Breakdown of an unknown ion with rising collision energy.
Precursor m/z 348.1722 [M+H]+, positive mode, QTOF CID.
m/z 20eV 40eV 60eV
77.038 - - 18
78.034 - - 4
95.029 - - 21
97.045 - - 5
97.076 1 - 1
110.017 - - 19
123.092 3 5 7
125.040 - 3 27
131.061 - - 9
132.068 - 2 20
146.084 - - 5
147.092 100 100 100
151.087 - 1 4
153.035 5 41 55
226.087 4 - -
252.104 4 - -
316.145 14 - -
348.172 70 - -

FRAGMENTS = 316.145 C17H19FN3O2+, 153.035 C8H6FO2+, 147.092 C9H11N2+, 132.068 C8H8N2+, 125.040 C7H6FO+, 95.029 C6H4F+, 77.038 C6H5+
FORMULA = C18H22FN3O3
SMILES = COc1cccc(C(=O)N2CC(OC)CC2c2nc(C)c(C)[nH]2)c1F
NAME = 2-[(2S,4R)-1-(2-fluoro-3-methoxybenzoyl)-4-methoxypyrrolidin-2-yl]-4,5-dimethyl-1H-imidazole
